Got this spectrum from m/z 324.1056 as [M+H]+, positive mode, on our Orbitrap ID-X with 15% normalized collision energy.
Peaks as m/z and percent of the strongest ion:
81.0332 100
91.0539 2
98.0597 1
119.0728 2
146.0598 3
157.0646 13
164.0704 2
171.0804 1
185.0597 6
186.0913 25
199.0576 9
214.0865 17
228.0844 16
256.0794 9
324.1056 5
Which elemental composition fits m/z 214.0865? C13H12NO2+. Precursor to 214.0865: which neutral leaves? C6H6S. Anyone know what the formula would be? C19H17NO2S. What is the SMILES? O=C(NCc1ccco1)C(Sc1ccccc1)c1ccccc1.
